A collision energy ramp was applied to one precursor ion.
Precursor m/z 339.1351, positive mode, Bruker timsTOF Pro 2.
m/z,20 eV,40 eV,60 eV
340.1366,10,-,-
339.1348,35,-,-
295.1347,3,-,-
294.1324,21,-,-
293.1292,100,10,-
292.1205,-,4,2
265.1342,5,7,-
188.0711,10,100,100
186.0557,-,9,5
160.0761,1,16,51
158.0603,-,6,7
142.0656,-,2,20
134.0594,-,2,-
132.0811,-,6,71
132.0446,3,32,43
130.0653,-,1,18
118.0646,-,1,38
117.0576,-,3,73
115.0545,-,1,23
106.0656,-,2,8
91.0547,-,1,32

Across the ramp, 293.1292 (C18H17N2O2+) is the base peak at the low end and 188.0711 (C11H10NO2+) at the high end.
In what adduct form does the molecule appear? [M+H]+
What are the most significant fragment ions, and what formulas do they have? 293.1292 C18H17N2O2+, 188.0711 C11H10NO2+, 160.0761 C10H10NO+, 142.0656 C10H8N+, 132.0811 C9H10N+, 132.0446 C8H6NO+, 130.0653 C9H8N+, 118.0646 C8H8N+
Elemental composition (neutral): C19H18N2O4
Translate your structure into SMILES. CN1C(=O)CCc2cc(C(=O)Nc3cccc(CC(=O)O)c3)ccc21
Compound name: 2-[3-(1-methyl-2-oxo-1,2,3,4-tetrahydroquinoline-6-amido)phenyl]acetic acid
